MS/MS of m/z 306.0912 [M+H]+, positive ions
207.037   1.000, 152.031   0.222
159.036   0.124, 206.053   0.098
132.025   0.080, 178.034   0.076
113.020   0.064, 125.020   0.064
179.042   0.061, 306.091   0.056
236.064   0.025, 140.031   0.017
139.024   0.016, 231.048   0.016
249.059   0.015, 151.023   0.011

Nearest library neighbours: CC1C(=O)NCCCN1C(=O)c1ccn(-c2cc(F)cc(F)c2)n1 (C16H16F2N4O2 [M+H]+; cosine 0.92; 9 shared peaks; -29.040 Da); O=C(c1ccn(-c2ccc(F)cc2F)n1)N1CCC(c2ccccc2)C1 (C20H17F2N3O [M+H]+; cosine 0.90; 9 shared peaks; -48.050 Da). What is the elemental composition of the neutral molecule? C12H9F2N7O. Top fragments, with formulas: 207.037 C10H5F2N2O+; 206.053 C10H6F2N3+; 159.036 C9H4FN2+. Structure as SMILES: O=C(NCc1nnn[nH]1)c1ccn(-c2ccc(F)cc2F)n1. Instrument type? Bruker timsTOF Pro 2. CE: 20/40/60 eV combined. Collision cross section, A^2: 168.8.
